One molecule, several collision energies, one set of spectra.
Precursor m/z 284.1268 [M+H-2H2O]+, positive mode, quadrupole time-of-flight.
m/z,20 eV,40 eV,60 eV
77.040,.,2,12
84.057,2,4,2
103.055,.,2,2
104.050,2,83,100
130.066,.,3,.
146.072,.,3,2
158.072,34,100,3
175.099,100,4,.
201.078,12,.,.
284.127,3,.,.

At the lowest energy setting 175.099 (C11H13NO+) is the base peak; at the highest, 104.050 (C7H6N+) is.
Question: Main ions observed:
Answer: 201.078 C12H11NO2+; 175.099 C11H13NO+; 158.072 C11H10O+; 104.050 C7H6N+; 77.040 C6H5+
Question: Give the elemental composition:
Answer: C17H21NO5
Question: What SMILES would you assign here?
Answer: O=C(O)C1CCN(C(=O)c2ccccc2OCC2CCCO2)C1
